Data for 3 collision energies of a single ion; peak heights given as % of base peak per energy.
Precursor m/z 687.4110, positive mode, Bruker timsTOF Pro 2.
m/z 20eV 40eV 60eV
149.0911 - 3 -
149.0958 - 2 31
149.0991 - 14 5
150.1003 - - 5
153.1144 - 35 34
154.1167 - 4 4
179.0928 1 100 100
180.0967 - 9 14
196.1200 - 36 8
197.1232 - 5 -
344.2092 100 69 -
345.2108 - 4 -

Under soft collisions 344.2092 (C18H26N5O2+) leads; under hard collisions 179.0928 (C8H11N4O+) leads.
ADDUCT: [2M+H]+
FORMULA: C18H25N5O2
SMILES: c1cc(OC)c(C(C)NC(=O)NCCc2nnc3n2CCC3)cc1C
